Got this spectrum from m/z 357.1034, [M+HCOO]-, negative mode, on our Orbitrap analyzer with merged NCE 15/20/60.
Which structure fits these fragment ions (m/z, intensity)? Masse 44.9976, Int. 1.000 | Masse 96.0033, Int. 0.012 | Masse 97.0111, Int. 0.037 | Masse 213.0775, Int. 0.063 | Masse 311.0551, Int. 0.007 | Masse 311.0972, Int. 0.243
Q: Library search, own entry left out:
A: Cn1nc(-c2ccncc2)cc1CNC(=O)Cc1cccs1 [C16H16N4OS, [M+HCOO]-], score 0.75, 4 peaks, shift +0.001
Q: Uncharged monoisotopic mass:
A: 312.1045
Q: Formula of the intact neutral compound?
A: C16H16N4OS
Q: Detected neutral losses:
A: CH2O2 (formic acid from the adduct) to 311.0972
Q: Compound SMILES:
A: Cn1cc(-c2cc(CNC(=O)Cc3cccs3)ccn2)cn1
